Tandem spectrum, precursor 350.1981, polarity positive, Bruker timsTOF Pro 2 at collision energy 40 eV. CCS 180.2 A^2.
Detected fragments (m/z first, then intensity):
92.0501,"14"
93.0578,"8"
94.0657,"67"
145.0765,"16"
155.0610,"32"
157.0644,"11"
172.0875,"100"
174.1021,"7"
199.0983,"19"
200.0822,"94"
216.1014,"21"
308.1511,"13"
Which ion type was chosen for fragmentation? [M+H]+
Formula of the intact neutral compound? C20H23N5O
Give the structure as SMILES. CC(C)N(Cc1cccnc1)C(=O)c1cccc(Nc2cnn(C)c2)c1
Structure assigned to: 3-[(1-methyl-1H-pyrazol-4-yl)amino]-N-(propan-2-yl)-N-[(pyridin-3-yl)methyl]benzamide
